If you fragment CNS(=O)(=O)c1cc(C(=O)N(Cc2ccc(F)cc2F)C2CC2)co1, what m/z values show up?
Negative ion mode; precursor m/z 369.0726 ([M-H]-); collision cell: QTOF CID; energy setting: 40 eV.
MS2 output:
# ABUNDANT, 30-100%
258.091, 228.084, 190.070, 186.037, 175.043, 109.017, 93.997 [CH4NO2S-]
# LESS ABUNDANT, 5-30%
218.063, 200.048, 198.077, 193.050, 190.029, 163.038, 145.043, 143.028
